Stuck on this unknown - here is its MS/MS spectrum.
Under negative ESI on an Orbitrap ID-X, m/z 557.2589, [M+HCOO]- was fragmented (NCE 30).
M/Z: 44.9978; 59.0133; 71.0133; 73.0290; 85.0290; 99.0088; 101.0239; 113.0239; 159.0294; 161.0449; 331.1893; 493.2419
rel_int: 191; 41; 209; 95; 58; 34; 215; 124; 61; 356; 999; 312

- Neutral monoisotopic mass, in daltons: 512.2621
- Annotate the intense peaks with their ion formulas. 493.2419 C26H37O9-; 331.1893 C20H27O4-; 161.0449 C6H9O5-; 101.0239 C4H5O3-; 71.0133 C3H3O2-
- Loss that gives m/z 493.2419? CH4O3
- Molecular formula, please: C26H40O10
- Assign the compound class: Carbohydrates and carbohydrate conjugates
- Identify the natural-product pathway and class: Terpenoids; Diterpenoids; Labdane diterpenoids
- What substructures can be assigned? lactone, alcohol, glycoside
- Propose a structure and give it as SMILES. C=C1CCC2C(C)(CO)C(OC3OC(CO)C(O)C(O)C3O)CCC2(C)C1CC=C1C(=O)OCC1O
- Exam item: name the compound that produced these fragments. 3-O-beta-D-Glucopyranosylandrographolide
